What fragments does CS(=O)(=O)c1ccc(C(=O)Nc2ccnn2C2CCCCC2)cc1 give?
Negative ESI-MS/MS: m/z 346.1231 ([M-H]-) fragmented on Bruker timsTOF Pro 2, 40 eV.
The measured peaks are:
strong (>30%): 346.1238 [C17H20N3O3S-] 267.1382 [C16H17N3O-] 155.0172 [C7H7O2S-]
medium (5-30%): 264.0458 [C11H10N3O3S-] 185.0597 139.9940 108.0209 [C4H2N3O-] 78.9867 [CH3O2S-]
CCS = 188.8
